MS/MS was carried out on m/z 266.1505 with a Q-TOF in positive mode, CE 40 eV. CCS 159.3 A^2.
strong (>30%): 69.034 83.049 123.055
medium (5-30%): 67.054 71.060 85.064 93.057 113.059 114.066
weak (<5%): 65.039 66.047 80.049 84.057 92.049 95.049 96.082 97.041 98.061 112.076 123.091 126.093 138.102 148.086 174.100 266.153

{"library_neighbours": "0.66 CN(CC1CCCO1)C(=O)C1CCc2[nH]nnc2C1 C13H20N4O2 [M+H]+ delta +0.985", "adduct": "[M+H]+", "neutral_mass": "265.1426", "formula": "C13H19N3O3", "smiles": "CCC1(C(=O)N(C)Cc2noc(C3CC3)n2)COC1"}
